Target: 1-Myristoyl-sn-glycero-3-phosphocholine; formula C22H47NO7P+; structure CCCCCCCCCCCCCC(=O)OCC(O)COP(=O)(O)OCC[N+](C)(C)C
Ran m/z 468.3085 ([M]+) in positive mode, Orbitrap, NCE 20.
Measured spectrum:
86.0961 3 C5H12N+
104.1068 100 C5H14NO+
184.0733 98 C5H15NO4P+
450.2976 13 C22H45NO6P+
468.3081 73 C22H47NO7P+
